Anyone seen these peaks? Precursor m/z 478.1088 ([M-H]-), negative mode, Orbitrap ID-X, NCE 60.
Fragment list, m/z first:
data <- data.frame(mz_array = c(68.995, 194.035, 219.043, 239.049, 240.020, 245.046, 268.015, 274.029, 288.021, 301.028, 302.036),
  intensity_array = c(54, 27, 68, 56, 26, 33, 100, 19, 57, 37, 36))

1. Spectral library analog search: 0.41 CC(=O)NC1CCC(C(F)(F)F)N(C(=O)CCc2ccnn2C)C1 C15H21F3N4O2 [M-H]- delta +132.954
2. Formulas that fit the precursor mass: C24H19ClFN5O3 (+0.1 ppm), C24H18F5NO4 (+1.0 ppm), C19H20Cl2FN9O (+1.9 ppm), C18H20F3N3O9 (+1.9 ppm), C30H14FN5O (-4.5 ppm); 179 CHNOPSFCl formulas within 5 ppm
3. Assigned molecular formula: C24H19ClFN5O3
4. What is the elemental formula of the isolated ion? C24H18ClFN5O3-
5. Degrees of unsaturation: 17
6. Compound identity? HBV-IN-4
7. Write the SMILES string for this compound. N#Cc1ccc(Cn2nc(-c3cc(Cl)c(NCC(O)CO)nc3F)c3ccccc3c2=O)cc1
